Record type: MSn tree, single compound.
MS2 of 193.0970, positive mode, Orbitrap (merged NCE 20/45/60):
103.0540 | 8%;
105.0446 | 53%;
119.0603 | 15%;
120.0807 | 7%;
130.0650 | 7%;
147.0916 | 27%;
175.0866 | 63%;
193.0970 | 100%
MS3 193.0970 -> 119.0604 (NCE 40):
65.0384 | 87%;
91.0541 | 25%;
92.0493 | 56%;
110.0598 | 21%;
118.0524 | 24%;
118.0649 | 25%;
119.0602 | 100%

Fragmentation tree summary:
C10H13N2O2+ -(C3H6O2)-> C7H7N2+
1. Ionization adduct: [M+H]+
2. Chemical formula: C10H12N2O2
3. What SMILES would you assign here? Nc1nc2c(cc1C(=O)O)CCCC2
4. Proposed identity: 2-amino-5,6,7,8-tetrahydroquinoline-3-carboxylic acid
